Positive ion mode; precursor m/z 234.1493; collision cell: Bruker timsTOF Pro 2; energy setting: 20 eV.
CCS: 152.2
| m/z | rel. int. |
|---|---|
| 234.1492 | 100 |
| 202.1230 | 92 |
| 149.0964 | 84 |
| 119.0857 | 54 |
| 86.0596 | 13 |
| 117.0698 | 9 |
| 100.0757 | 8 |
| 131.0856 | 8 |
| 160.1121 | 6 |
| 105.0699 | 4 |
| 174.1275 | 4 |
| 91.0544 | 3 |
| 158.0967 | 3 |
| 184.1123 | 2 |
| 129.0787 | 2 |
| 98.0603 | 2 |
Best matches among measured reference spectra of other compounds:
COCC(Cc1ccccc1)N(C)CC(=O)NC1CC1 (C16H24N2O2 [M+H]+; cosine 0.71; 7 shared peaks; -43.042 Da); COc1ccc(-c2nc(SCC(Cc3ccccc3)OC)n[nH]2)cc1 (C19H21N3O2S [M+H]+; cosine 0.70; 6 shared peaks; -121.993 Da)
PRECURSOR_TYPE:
[M+H-CH3OH]+
Determine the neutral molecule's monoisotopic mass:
265.1678
Which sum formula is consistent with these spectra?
C15H23NO3
Give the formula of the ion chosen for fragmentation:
C14H20NO2+
Fragment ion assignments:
202.1230 C13H16NO+, 160.1121 C11H14N+, 149.0964 C10H13O+, 131.0856 C10H11+, 119.0857 C9H11+, 117.0698 C9H9+, 100.0757 C5H10NO+, 86.0596 C4H8NO+
Resolved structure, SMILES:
COC(CN1CCOC(c2ccccc2C)C1)OC
